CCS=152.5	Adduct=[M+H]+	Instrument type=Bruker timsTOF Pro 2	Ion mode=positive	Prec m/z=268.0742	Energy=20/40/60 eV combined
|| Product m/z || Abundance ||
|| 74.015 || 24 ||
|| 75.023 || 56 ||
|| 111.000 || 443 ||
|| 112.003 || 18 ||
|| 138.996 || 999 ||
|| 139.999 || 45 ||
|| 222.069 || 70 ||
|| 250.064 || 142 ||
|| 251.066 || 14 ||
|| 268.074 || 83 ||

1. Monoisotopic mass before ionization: 267.0662
2. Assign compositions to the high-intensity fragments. 250.064 C13H13ClNO2+; 138.996 C7H4ClO+; 111.000 C6H4Cl+
3. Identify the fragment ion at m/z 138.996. C7H4ClO+
4. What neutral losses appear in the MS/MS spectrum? H2O (water) to 250.064
5. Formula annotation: C13H14ClNO3
6. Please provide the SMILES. O=C(O)C1CCCN(C(=O)c2ccccc2Cl)C1
